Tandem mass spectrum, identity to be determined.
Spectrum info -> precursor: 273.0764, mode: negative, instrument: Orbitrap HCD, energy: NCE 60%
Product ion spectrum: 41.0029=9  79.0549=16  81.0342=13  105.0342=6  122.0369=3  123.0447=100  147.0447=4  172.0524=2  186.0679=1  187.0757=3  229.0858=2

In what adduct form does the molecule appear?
[M-H]-
What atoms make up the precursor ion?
C15H13O5-
From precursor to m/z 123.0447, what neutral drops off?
C8H6O3
Formula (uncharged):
C15H14O5
State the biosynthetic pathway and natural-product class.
Shikimates and Phenylpropanoids; Phenolic acids (C6-C1); Simple phenolic acids
Any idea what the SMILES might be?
Cc1cc(O)cc(Oc2cc(C)c(C(=O)O)c(O)c2)c1
Identified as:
10-deoxygerfelin
